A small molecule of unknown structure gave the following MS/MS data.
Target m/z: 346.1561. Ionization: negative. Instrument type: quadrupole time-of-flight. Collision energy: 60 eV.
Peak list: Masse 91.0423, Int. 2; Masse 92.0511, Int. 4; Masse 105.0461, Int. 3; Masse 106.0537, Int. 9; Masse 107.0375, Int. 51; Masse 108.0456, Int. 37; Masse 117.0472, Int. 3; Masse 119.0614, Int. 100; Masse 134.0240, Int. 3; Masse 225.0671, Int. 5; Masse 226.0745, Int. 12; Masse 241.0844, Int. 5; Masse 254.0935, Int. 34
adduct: [M-H]-
formula: C21H21N3O2
smiles: Cc1ccc(C(=O)Nc2ccc(NCCc3ccccc3)cc2)c(=O)[nH]1
name: 6-methyl-2-oxo-N-{4-[(2-phenylethyl)amino]phenyl}-1,2-dihydropyridine-3-carboxamide
